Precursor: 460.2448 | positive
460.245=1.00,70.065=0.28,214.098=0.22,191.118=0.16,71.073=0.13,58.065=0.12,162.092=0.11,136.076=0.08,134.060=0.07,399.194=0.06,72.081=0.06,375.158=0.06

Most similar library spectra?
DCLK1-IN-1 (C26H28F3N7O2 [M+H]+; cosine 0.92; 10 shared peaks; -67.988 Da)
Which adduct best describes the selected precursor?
[M+H]+
Candidate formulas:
C23H39FNO3PS (+0.6 ppm), C15H35FN7O6P (+1.0 ppm), C25H29N7O2 (-1.6 ppm), C22H38NO7P (-2.3 ppm), C19H34ClF4N5O (-2.8 ppm); 63 CHNOPSFCl formulas within 5 ppm
Empirical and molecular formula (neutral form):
C25H29N7O2
Which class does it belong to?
Organoheterocyclic compounds > Diazinanes > Piperazines
Functional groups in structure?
lactam; methoxy; tertiary amine; aniline nitrogen; benzene ring; piperazine; pyrimidine
What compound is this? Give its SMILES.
COc1cc(N2CCN(C)CC2)ccc1Nc1ncc2c(n1)N(C)c1ccccc1C(=O)N2C
Common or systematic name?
ERK5-IN-1
Instrument:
Orbitrap ID-X
Which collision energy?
merged NCE 20/60
